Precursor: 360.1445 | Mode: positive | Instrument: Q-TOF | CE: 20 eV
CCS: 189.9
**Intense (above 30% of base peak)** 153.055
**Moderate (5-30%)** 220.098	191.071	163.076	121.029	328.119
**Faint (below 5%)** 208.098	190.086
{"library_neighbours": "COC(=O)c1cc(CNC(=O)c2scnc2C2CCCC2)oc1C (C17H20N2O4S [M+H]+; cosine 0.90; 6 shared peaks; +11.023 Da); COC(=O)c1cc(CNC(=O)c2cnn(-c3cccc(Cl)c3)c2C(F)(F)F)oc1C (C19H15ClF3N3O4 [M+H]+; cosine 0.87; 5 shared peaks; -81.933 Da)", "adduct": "[M+H]+", "formula": "C19H21NO6", "fragments": "328.119 C18H18NO5+; 220.098 C12H14NO3+; 208.098 C11H14NO3+; 191.071 C11H11O3+; 163.076 C10H11O2+; 153.055 C8H9O3+; 121.029 C7H5O2+", "neutral_losses": "CH4O (methanol) to 328.119", "smiles": "COC(=O)c1cc(CNC(=O)C2COc3cc(OC)ccc3C2)oc1C"}
